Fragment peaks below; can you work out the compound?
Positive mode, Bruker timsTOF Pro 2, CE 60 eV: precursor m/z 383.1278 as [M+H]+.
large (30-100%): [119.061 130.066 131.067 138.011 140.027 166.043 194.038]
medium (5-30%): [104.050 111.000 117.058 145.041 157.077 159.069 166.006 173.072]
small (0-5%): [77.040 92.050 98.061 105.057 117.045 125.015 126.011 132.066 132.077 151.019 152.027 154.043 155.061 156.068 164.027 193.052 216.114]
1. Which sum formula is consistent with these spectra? C20H19ClN4O2
2. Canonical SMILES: O=C(CCn1cnc2ccccc21)NC1CCN(c2ccc(Cl)cc2)C1=O
